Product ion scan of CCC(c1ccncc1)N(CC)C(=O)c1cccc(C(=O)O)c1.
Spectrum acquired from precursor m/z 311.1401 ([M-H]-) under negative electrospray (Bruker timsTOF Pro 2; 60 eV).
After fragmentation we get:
strong (>30%): 145.041
medium (5-30%): 76.032 [C6H4-] 78.035 [C5H4N-] 104.051 [C7H6N-] 132.032 160.063 [C9H8N2O-] 181.054
weak (<5%): 147.071 [C9H9NO-]
Ion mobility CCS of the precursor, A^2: 178.9
